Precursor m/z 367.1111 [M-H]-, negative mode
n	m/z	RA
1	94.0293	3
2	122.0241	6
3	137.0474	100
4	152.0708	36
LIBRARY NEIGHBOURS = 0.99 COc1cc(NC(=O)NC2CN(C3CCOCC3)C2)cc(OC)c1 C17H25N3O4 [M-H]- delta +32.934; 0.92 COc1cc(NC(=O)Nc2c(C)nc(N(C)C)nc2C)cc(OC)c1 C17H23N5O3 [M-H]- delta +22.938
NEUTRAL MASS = 368.1195
FORMULA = C20H20N2O3S
GROUPS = methoxy, urea, benzene ring, thiophene
SMILES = COc1cc(NC(=O)NCc2ccccc2-c2ccsc2)cc(OC)c1
INSTRUMENT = Orbitrap ID-X
COLLISION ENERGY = 60% (normalized)
